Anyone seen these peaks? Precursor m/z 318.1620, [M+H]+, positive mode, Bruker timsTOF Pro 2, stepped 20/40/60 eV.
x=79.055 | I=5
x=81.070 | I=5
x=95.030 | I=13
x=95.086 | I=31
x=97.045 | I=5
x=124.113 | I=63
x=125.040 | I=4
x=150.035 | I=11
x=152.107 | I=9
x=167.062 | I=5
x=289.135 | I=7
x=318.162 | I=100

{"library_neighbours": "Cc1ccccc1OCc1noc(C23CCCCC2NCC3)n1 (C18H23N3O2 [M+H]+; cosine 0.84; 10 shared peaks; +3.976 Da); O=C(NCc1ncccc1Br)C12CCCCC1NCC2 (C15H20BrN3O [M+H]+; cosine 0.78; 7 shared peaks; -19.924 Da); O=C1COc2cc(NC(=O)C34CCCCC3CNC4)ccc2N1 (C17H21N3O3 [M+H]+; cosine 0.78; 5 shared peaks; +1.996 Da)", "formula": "C17H20FN3O2", "fragments": "289.135 C16H18FN2O2+, 167.062 C8H8FN2O+, 124.113 C8H14N+, 95.086 C7H11+, 95.030 C6H4F+", "smiles": "O(Cc1noc(C23CCCCC2CNC3)n1)c1cccc(F)c1", "name": "(3aS,7aR)-3a-{3-[(3-fluorophenoxy)methyl]-1,2,4-oxadiazol-5-yl}-octahydro-1H-isoindole"}
